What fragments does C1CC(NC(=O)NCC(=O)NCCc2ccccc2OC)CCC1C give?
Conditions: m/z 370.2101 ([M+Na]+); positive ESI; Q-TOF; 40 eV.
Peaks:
>30%: 370.211 [C19H29N3NaO3+]; 257.091 [C12H14N2NaO3+] | 5-30%: 231.111; 182.128 | <5%: 350.188; 322.194 [C18H25N3NaO+]; 191.118; 190.095; 146.073; 125.015; 119.063 [C7H7N2+]; 80.048 [C3H7NNa+]; 79.055 [C6H7+]
Collision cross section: 190.0
